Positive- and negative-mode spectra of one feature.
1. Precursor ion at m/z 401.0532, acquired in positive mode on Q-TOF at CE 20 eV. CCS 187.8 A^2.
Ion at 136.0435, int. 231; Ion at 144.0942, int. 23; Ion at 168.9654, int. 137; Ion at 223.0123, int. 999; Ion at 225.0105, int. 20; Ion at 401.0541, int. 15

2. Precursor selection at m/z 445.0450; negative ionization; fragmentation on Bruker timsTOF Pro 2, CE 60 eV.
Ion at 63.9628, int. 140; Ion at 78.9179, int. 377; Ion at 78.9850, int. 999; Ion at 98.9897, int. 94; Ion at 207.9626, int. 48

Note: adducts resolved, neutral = 400.0459 from 401.0532 as [M+H]+; 400.0468 from 445.0450 as [M+HCOO]-.
{"formula": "C16H21BrN2O3S", "fragments": "from the [M+HCOO]- precursor, 98.9897 C4H3OS-, 78.9850 CH3O2S-, 78.9179 Br-, 63.9628 O2S-", "smiles": "O=C(NC1CCS(=O)(=O)C1)NC(c1ccc(Br)cc1)C1CCC1"}
